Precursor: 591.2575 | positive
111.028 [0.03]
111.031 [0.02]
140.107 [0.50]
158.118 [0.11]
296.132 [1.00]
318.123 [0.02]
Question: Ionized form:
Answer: [2M+H]+
Question: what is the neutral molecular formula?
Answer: C15H21NO3S
Question: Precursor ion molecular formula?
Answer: C30H43N2O6S2+
Question: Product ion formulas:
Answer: 296.132 C15H22NO3S+, 158.118 C8H16NO2+, 140.107 C8H14NO+
Question: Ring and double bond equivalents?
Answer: 6
Question: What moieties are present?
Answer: carboxylic acid; amide; piperidine; thiophene
Question: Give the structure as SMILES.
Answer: Cc1ccc(CC(=O)N2CCCCC2CCC(=O)O)s1
Question: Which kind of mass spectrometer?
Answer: Bruker timsTOF Pro 2
Question: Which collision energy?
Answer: 40 eV
Question: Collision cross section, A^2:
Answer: 229.9
